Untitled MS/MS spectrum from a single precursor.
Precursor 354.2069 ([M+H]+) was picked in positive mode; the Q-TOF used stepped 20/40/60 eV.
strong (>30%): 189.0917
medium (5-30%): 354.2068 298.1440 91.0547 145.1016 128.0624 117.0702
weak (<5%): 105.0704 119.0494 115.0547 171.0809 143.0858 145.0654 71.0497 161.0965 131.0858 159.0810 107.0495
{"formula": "C22H27NO3", "smiles": "CC(C)(C)c1ccc(O)c(NC(=O)c2cccc(C3CCCOC3)c2)c1"}
